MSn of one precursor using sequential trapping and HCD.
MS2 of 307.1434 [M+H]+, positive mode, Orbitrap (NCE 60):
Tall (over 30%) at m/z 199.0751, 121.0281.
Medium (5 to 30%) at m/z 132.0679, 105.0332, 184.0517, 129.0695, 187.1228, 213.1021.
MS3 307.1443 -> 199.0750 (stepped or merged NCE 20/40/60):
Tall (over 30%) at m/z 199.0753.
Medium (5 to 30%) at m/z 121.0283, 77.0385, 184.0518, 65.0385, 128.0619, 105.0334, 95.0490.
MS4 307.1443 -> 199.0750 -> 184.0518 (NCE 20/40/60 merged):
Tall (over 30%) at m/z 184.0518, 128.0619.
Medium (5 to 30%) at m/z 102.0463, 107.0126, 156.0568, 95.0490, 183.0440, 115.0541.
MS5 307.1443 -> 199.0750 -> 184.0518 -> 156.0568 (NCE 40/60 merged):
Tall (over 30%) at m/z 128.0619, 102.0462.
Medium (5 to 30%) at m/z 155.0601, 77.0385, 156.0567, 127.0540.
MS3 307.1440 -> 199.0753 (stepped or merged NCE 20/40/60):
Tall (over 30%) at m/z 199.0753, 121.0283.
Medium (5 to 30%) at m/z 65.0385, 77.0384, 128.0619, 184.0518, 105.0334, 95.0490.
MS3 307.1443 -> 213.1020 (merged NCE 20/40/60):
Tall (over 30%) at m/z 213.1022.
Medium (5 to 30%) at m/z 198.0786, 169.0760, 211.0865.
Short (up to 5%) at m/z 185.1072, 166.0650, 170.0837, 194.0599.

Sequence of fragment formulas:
C19H19N2O2+ -(C6H8N2)-> C13H11O2+ -(CH3)-> C12H8O2+ -(CO)-> C11H8O+
C19H19N2O2+ -(C6H6O)-> C13H13N2O+
Write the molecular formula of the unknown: C19H18N2O2
Write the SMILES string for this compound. Nc1ccccc1NC1=C2C(=O)c3ccccc3OC2CCC1
